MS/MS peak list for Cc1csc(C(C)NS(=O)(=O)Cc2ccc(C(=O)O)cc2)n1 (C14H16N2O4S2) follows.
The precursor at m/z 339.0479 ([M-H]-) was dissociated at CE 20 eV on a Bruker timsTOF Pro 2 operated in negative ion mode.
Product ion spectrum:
(98.006, 0.09) C4H4NS-|(135.045, 0.19) C8H7O2-|(170.028, 0.31) C7H8NO2S-|(187.000, 0.03) C6H7N2OS2-|(196.044, 0.09) C9H10NO2S-|(204.002, 0.03) C6H8N2O2S2-|(205.010, 0.11) C6H9N2O2S2-|(240.033, 0.37) C10H10NO4S-|(275.086, 0.04)|(339.047, 1.00) C14H15N2O4S2-
Collision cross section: 194.0
